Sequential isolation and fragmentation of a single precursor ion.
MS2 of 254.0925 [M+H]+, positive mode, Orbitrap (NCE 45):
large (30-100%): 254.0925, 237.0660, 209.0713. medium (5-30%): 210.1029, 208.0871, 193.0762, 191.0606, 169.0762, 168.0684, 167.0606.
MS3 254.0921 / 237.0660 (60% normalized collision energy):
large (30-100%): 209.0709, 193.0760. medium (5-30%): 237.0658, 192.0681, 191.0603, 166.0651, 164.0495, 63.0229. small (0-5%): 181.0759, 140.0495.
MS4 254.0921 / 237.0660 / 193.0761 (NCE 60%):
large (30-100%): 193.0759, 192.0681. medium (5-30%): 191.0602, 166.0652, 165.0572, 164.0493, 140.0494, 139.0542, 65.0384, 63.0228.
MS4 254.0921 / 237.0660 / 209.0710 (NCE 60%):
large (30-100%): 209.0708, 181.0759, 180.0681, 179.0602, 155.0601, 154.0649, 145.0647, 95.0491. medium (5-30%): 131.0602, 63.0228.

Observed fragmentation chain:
C14H12N3O2+, minus H3N gives C14H9N2O2+, minus CO2 gives C13H9N2+
C14H12N3O2+, minus H3N gives C14H9N2O2+, minus CO gives C13H9N2O+
Formula: C14H11N3O2
Smiles: Cc1nn(-c2ccccc2)c2ncc(C(=O)O)cc12
